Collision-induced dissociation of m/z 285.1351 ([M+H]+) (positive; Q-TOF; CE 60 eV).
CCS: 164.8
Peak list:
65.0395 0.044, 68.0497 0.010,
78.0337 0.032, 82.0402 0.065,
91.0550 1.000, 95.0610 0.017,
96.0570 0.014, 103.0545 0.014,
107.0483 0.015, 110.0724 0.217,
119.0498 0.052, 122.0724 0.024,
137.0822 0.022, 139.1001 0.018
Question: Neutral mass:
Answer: 284.1273
Question: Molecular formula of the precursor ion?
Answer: C15H17N4O2+
Question: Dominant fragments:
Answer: 119.0498 C8H7O+, 110.0724 C5H8N3+, 91.0550 C7H7+, 82.0402 C3H4N3+, 78.0337 C5H4N+, 65.0395 C5H5+
Question: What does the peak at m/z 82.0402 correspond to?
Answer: C3H4N3+
Question: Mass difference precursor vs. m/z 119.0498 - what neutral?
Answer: C7H10N4O
Question: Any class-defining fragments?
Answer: 91.0550 = benzyl/tropylium
Question: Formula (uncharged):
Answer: C15H16N4O2
Question: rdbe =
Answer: 10
Question: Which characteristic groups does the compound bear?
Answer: amide, benzene ring, pyrrolidine
Question: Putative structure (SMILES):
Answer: O=C(C1Cc2ccccc2O1)N1CCC(c2nnc[nH]2)C1
